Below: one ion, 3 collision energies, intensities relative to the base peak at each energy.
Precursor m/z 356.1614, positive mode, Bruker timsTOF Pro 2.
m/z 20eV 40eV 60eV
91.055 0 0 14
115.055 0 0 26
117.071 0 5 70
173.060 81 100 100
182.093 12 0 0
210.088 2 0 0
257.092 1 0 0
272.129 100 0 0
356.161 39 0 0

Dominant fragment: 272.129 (C16H18NO3+) at low energy, 173.060 (C11H9O2+) at high energy.
adduct: [M+H]+
fragments: 272.129 C16H18NO3+; 182.093 C8H12N3O2+; 173.060 C11H9O2+; 117.071 C9H9+; 115.055 C9H7+
formula: C19H21N3O4
smiles: COC1CC(c2nnc(C)o2)N(C(=O)c2cc3cc(C)c(C)cc3o2)C1
